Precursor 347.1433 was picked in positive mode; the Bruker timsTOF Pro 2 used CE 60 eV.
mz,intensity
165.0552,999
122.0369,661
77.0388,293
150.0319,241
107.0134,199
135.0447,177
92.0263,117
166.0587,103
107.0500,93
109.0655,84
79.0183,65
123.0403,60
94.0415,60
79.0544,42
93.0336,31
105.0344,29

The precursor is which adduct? [M+H]+
Neutral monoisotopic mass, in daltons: 346.1351
Composition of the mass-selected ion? C18H23N2O3S+
Which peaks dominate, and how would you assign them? 165.0552 C9H9O3+; 135.0447 C8H7O2+; 122.0369 C7H6O2+; 92.0263 C6H4O+; 77.0388 C6H5+
m/z 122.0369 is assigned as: C7H6O2+
What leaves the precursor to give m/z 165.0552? C9H14N2S
Are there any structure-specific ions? 135.0447 = methylenedioxybenzyl or methoxybenzoyl, 105.0344 = benzoyl, 77.0388 = phenyl
Molecular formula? C18H22N2O3S
Sum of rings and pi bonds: 9
Functional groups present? amide, methoxy, benzene ring, piperidine, thiazole
Assigned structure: COc1ccc(C(=O)N2CCCC(c3nc(C)cs3)C2)c(OC)c1
